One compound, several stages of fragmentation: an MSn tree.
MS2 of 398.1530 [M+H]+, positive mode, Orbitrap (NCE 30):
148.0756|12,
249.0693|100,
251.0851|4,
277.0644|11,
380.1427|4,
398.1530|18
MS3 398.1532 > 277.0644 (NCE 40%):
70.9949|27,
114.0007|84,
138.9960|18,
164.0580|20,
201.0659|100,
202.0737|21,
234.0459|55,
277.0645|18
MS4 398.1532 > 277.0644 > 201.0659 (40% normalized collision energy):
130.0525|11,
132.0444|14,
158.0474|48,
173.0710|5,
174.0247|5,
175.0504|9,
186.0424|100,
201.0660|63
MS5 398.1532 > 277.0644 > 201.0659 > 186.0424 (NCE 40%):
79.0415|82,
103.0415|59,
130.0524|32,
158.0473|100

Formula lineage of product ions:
C21H24N3O3S+ -(C8H11N)-> C13H13N2O3S+
formula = C21H23N3O3S
smiles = COc1ccc(OC)c(Nc2nc(CC(=O)Nc3cccc(C)c3C)cs2)c1
